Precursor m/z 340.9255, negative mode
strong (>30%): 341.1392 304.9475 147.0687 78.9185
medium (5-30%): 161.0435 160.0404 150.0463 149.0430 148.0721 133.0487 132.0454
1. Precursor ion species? [M+Cl]-
2. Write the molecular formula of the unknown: C13H8BrClN2
3. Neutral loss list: ClH (hydrogen chloride) to 304.9475
4. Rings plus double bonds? 10
5. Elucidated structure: Clc1ccc2nc(-c3cccc(Br)c3)[nH]c2c1
6. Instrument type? Orbitrap ID-X, MSn scans merged into one pseudo-MS2
7. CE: NCE 20/40/60 merged
